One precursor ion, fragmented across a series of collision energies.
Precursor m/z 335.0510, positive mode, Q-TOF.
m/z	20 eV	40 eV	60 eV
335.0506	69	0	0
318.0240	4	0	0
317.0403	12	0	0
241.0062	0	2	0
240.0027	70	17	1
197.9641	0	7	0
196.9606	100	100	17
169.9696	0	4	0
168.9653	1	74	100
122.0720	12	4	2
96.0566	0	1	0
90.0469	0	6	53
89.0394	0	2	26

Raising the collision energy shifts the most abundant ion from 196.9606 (C8H6BrO+) to 168.9653 (C7H6Br+).
Question: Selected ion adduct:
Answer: [M+H]+
Question: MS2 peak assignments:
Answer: 317.0403 C14H14BrN4+, 240.0027 C10H11BrNO+, 196.9606 C8H6BrO+, 168.9653 C7H6Br+, 122.0720 C6H8N3+, 90.0469 C7H6+, 89.0394 C7H5+
Question: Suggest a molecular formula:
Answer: C14H15BrN4O
Question: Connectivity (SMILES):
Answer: Cc1ccc(Br)cc1C(=O)NCCNc1cnccn1
Question: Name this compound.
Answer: 5-bromo-2-methyl-N-{2-[(pyrazin-2-yl)amino]ethyl}benzamide
